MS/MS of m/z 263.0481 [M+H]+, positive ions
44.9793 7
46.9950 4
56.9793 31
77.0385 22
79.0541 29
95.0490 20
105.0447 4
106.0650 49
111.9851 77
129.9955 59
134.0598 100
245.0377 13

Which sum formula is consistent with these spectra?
C12H10N2O3S
Determine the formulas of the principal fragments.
134.0598 C8H8NO+, 111.9851 C4H2NOS+, 106.0650 C7H8N+
Diagnostic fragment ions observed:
77.0385 = phenyl
What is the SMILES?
Cc1cc(NC(=O)c2cscn2)ccc1C(=O)O
Which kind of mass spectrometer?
Orbitrap ID-X, MSn scans merged into one pseudo-MS2
Collision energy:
merged NCE 20/30/40/60
